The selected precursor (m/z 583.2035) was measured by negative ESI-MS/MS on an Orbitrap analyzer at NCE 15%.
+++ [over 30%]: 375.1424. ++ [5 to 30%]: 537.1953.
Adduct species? [M+HCOO]-. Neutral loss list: CH2O2 (formic acid from the adduct) to 537.1953. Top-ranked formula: C26H34O12. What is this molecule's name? (+)-Cycloolivil glucoside. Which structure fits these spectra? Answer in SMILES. COc1cc2c(cc1O)C(c1ccc(OC3OC(CO)C(O)C(O)C3O)c(OC)c1)C(CO)C(O)(CO)C2.
